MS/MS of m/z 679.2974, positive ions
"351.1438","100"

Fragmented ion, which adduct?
[2M+Na]+
So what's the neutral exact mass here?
328.1535
Which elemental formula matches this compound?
C17H20N4O3
Write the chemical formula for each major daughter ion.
351.1438 C17H20N4NaO3+
Instrument:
Bruker timsTOF Pro 2
Collision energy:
stepped 20/40/60 eV
Collision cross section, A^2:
252.9
